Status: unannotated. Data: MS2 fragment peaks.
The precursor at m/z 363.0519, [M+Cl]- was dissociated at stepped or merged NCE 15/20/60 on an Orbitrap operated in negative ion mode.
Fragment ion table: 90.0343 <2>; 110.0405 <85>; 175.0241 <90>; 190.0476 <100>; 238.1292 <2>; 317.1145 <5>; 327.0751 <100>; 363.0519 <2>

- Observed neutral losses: ClH (hydrogen chloride) to 327.0751
- Anyone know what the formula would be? C15H12F4N2O2
- Structure, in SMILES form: COc1ccc(C(F)(F)F)cc1NC(=O)Nc1ccccc1F
